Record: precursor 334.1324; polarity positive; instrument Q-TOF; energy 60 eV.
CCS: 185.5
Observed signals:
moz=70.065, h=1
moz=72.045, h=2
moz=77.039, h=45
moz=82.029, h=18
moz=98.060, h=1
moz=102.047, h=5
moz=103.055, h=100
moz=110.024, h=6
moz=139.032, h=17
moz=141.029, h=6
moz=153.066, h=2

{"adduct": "[M+H]+", "precursor_ion": "C17H21ClN3O2+", "diagnostic_ions": "77.039 = phenyl", "formula": "C17H20ClN3O2", "smiles": "Cc1cc(C(=O)N2CCN(C(C)c3cccc(Cl)c3)CC2)on1", "name": "1-[1-(3-chlorophenyl)ethyl]-4-(3-methyl-1,2-oxazole-5-carbonyl)piperazine"}
